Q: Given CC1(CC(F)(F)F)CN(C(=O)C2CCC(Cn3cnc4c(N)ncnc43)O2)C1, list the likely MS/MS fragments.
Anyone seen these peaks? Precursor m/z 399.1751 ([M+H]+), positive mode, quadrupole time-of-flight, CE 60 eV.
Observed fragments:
peak_mz rel_int
73.046 0.16
83.050 0.38
94.065 0.13
97.045 0.36
117.052 0.35
136.062 1.00
137.061 0.13
148.062 0.18
154.084 0.27
174.078 0.47
190.109 0.12
192.100 0.14
208.095 0.13
218.106 0.38
236.127 0.14
264.122 0.28
CCS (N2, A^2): 188.9
